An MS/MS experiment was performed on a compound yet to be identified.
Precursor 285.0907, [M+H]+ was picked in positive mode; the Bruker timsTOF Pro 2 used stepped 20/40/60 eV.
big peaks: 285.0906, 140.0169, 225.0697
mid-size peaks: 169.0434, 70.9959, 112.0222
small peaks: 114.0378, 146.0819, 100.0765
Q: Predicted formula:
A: C12H16N2O4S
Q: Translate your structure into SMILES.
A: COC1(C(=O)O)CCN(C(=O)c2sc(C)nc2C)C1
